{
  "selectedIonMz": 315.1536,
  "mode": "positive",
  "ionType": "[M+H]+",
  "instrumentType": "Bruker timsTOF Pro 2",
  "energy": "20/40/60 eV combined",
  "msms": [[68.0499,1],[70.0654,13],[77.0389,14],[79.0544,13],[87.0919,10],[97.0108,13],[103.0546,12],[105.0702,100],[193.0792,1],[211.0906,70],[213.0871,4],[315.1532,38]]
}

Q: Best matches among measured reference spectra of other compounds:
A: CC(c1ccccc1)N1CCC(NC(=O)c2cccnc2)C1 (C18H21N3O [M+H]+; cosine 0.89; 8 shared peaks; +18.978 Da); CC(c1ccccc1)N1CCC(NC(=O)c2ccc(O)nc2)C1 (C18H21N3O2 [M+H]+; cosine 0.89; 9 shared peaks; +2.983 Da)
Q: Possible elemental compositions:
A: C16H27O2PS (-2.0 ppm), C18H22N2OS (+3.3 ppm), C10H18F4N6O (-4.8 ppm), C12H25Cl2FN4 (+7.3 ppm), C9H22N4O8 (+8.1 ppm); 39 CHNOPSFCl formulas within 10 ppm
Q: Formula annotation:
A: C18H22N2OS
Q: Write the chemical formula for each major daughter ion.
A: 211.0906 C10H15N2OS+, 105.0702 C8H9+, 79.0544 C6H7+, 77.0389 C6H5+, 70.0654 C4H8N+
Q: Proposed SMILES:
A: CC(c1ccccc1)N1CCC(NC(=O)Cc2cccs2)C1
